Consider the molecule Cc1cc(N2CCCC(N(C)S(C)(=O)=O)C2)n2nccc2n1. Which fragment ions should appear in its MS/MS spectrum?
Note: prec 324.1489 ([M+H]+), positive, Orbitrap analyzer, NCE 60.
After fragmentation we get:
strong (>30%): 133.063 [C7H7N3+] 147.079 161.082 [C8H9N4+] 162.090 [C8H10N4+] 174.090 [C9H10N4+]
medium (5-30%): 96.080 [C6H10N+] 122.027 [C3H8NO2S+] 134.071 [C7H8N3+] 135.079 149.082 [C7H9N4+] 173.082 [C9H9N4+] 202.121 [C11H14N4+]
